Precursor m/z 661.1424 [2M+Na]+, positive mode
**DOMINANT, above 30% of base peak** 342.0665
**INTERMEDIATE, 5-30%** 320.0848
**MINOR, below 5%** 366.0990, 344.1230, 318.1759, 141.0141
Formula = C15H11F2N3O3
Precursor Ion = C30H22F4N6NaO6+
Instrument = Bruker timsTOF Pro 2
Collision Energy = 20/40/60 eV combined
Ccs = 239.5
